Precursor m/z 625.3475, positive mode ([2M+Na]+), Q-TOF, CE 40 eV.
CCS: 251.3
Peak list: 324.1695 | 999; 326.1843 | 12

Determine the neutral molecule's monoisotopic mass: 301.1790. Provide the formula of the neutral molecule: C17H23N3O2.
